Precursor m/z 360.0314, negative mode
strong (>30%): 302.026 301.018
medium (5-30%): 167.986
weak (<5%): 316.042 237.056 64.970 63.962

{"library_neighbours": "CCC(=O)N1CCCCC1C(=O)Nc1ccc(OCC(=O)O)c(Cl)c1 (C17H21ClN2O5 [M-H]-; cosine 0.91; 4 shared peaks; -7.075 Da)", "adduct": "[M-H]-", "candidate_formulas": "C14H16ClNO6S (0.0 ppm), C13H16NO7PS (+0.5 ppm), C13H13F6NS2 (-1.9 ppm), C10H14F3N3O4S2 (+2.5 ppm), C15H18Cl2NO3P (-4.0 ppm); 66 CHNOPSFCl formulas within 5 ppm", "formula": "C14H16ClNO6S", "fragments": "302.026 C12H13ClNO4S-, 301.018 C12H12ClNO4S-, 167.986 C7H3ClNO2-", "groups": "carboxylic acid, amide, sulfone, benzene ring, aryl chloride", "smiles": "O=C(O)COc1ccc(NC(=O)CC2CCS(=O)(=O)C2)cc1Cl", "instrument": "Orbitrap ID-X", "collision_energy": "NCE 30%"}
